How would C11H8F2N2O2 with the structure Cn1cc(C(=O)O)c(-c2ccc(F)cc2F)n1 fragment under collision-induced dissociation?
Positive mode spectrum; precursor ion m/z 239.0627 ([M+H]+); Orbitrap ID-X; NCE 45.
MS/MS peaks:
mid-size peaks, 5-30%: 154.046; 134.040; 160.043; 42.034; 180.025
big peaks, 30-100%: 221.052; 127.035; 195.072
